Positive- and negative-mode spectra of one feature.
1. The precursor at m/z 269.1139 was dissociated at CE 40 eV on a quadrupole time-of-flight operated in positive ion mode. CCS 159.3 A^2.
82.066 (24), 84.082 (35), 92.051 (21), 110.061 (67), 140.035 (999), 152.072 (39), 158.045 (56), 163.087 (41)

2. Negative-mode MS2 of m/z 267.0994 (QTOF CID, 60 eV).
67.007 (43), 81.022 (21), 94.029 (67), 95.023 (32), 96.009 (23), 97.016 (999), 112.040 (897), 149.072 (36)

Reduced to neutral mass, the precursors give 268.1066 from 269.1139 as [M+H]+; 268.1067 from 267.0994 as [M-H]-.
FORMULA	C12H16N2O5
FRAGMENTS	from the [M+H]+ precursor, 163.087 C9H11N2O+, 140.035 C6H6NO3+, 110.061 C6H8NO+, 84.082 C5H10N+
SMILES	C1CCC(C(=O)O)N(C(=O)c2cc(COC)on2)C1
